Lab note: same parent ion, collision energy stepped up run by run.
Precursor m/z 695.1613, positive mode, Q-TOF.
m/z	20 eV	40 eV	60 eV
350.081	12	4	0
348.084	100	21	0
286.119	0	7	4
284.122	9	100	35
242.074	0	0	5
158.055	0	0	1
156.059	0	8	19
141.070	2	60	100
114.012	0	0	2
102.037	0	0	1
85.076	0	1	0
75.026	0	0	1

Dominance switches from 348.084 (C16H18N3O2S2+) to 141.070 (C11H9+) across the collision energy range.
ADDUCT	[2M+H]+
FORMULA	C16H17N3O2S2
SMILES	CCCNc1nnc(S(=O)(=O)Cc2cccc3ccccc23)s1
